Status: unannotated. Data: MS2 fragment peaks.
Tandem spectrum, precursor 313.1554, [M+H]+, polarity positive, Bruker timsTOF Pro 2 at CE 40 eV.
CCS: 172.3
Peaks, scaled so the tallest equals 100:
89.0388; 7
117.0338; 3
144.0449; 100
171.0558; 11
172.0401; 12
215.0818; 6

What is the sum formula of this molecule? C18H20N2O3. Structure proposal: O=C(c1cc2ccccc2c(=O)[nH]1)N1CCOC2CCCCC21. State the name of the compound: 3-(octahydro-2H-1,4-benzoxazine-4-carbonyl)-1,2-dihydroisoquinolin-1-one.
